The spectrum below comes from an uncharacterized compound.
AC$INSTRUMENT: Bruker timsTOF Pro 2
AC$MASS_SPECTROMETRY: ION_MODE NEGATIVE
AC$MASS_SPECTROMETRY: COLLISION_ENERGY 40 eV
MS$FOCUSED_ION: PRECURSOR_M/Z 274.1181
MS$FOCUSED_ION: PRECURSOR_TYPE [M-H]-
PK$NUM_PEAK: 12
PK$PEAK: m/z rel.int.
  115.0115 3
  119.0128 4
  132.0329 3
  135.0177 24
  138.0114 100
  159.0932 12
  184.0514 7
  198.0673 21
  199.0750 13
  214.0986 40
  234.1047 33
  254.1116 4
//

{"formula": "C12H16F3N3O", "smiles": "CC1(C)CCC(NC(=O)c2nc[nH]c2C(F)(F)F)C1", "name": "N-(3,3-dimethylcyclopentyl)-5-(trifluoromethyl)-1H-imidazole-4-carboxamide"}
